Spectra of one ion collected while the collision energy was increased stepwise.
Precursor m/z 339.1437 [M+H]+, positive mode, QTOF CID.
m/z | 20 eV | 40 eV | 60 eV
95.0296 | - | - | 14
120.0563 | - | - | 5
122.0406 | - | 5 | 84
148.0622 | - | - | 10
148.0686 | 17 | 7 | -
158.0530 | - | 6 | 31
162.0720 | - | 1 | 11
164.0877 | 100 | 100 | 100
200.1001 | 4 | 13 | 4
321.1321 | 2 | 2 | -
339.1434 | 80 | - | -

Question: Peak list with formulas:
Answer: 158.0530 C6H6F2N3+, 148.0686 C5H8F2N3+, 148.0622 C8H8N2O+, 122.0406 C7H5FN+, 95.0296 C6H4F+
Question: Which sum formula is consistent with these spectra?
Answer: C16H17F3N4O
Question: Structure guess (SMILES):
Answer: O=C1C(Nc2ccn(CC(F)F)n2)CCCN1c1ccccc1F
